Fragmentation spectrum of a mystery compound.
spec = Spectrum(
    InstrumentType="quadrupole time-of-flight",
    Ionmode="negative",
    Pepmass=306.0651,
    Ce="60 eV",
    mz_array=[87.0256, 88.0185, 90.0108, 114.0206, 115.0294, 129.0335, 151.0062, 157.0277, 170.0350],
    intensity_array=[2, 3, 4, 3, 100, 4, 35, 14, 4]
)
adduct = [M-H]-
formula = C14H14ClN3O3
smiles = C(=O)(c1cnn2cccc(Cl)c12)N1CCCC1CC(=O)O
